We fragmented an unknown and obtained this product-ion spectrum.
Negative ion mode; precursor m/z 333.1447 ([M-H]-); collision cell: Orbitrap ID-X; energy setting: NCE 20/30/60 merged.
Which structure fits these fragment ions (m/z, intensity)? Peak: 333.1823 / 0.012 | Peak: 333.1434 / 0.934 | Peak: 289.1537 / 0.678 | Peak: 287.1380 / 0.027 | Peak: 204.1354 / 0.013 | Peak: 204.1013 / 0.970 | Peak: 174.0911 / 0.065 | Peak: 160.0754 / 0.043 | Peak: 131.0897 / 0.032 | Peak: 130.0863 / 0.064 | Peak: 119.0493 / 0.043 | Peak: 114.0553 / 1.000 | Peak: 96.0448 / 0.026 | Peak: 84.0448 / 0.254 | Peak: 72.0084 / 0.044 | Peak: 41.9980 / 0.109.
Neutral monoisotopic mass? 334.1529
For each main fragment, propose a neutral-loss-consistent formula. 289.1537 C16H21N2O3-, 204.1013 C12H14NO2-, 114.0553 C5H8NO2-, 84.0448 C4H6NO-, 41.9980 CNO-
Neutral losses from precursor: CO2 (carbon dioxide) to 289.1537
Empirical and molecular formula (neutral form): C17H22N2O5
Groups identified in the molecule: carboxylic acid; amide; benzene ring
Any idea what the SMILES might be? CCC(NC(=O)c1ccc(CNC(=O)C2CCCO2)cc1)C(=O)O
